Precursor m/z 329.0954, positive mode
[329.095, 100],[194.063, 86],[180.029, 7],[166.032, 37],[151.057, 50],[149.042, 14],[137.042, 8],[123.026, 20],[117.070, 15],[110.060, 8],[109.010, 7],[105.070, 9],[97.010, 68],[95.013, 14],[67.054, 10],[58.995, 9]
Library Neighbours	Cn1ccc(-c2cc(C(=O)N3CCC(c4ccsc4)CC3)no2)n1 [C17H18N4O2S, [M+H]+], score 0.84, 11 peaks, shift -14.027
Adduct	[M+H]+
Formula	C17H16N2O3S
Precursor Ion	C17H17N2O3S+
Fragments	194.063 C10H12NOS+, 166.032 C8H8NOS+, 151.057 C9H11S+, 149.042 C9H9S+, 123.026 C7H7S+, 110.060 C6H8NO+, 97.010 C5H5S+, 67.054 C5H7+
Smiles	O=C(c1cc(-c2ccco2)on1)N1CCC(c2cccs2)CC1
Instrument	Orbitrap ID-X
Collision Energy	NCE 20/30/60 merged
